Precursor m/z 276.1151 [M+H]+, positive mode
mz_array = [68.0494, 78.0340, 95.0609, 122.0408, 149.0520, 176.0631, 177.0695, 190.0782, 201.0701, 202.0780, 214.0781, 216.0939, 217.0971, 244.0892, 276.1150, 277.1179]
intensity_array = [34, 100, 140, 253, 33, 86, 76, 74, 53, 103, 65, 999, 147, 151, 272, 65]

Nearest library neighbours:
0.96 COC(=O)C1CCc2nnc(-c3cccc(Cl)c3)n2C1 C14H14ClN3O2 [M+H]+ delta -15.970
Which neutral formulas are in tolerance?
C16H18ClNO (+0.5 ppm), C11H15F2N3O3 (-1.2 ppm), C14H14FN3O2 (+3.0 ppm), C14H17N3OS (-5.1 ppm), C10H20ClF2NO3 (-7.8 ppm); 22 CHNOPSFCl formulas within 10 ppm
Identify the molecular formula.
C14H14FN3O2
Formula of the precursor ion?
C14H15FN3O2+
Fragment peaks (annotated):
244.0892 C13H11FN3O+; 216.0939 C12H11FN3+; 214.0781 C12H9FN3+; 202.0780 C11H9FN3+; 190.0782 C10H9FN3+; 176.0631 C9H7FN3+
Deduced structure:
COC(=O)C1CCc2nnc(-c3ccccc3F)n2C1
Instrument:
Bruker timsTOF Pro 2
Energy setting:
40 eV
CCS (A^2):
157.5
